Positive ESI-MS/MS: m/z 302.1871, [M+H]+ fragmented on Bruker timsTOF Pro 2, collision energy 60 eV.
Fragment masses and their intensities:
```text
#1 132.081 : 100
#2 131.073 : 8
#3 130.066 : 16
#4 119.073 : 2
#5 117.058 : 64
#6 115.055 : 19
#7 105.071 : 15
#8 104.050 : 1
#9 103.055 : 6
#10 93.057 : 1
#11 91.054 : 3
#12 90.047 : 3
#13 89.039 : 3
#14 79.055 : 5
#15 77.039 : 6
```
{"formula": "C17H23N3O2", "smiles": "CC(=O)N1CCN(C(=O)CN2CCc3ccccc32)C(C)C1"}
